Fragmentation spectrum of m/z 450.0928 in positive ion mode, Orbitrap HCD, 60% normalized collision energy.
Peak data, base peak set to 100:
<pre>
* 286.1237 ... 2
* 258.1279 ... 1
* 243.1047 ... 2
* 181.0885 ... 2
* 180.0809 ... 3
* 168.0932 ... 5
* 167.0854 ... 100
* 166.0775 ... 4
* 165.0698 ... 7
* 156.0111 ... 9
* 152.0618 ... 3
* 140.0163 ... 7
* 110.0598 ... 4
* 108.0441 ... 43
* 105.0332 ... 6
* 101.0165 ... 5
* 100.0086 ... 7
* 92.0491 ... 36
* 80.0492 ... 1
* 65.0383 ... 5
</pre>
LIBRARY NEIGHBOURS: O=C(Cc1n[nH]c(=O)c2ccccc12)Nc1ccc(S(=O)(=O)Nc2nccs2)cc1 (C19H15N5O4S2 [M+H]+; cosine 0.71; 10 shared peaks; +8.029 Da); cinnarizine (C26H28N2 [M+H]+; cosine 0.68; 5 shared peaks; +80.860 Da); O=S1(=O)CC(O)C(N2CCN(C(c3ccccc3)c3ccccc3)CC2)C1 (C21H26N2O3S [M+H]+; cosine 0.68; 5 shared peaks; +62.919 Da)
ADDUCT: [M+H]+
FORMULA: C23H19N3O3S2
SMILES: O=C(Nc1ccc(S(=O)(=O)Nc2nccs2)cc1)C(c1ccccc1)c1ccccc1
